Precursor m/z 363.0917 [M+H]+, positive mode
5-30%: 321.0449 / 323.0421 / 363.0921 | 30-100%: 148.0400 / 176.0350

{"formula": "C18H16ClFN2O3", "neutral_losses": "C3H6 (propene) to 321.0449", "groups": "amide; benzene ring; aryl fluoride; aryl chloride", "smiles": "CC(C)N(C(=O)Cn1c(=O)oc2ccccc21)c1ccc(F)cc1Cl", "name": "N-(2-chloro-4-fluorophenyl)-2-(2-oxo-2,3-dihydro-1,3-benzoxazol-3-yl)-N-(propan-2-yl)acetamide", "instrument": "Bruker timsTOF Pro 2", "collision_energy": "20 eV", "ccs": "174.7"}
